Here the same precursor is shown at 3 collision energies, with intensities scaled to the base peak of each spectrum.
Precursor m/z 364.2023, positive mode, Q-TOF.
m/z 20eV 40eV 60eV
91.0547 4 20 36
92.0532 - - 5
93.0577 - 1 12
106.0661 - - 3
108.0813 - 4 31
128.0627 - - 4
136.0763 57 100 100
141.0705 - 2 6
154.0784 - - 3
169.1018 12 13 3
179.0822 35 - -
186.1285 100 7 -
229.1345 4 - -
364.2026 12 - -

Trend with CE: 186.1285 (C13H16N+) dominant early, 136.0763 (C8H10NO+) dominant late.
ADDUCT	[M+H]+
FRAGMENTS	186.1285 C13H16N+; 179.0822 C9H11N2O2+; 169.1018 C13H13+; 136.0763 C8H10NO+; 108.0813 C7H10N+; 93.0577 C6H7N+; 91.0547 C7H7+
FORMULA	C22H25N3O2
SMILES	Cc1cc(C)c(CNC(=O)N2C3C=C(c4ccccc4)CC2CC3)c(=O)[nH]1
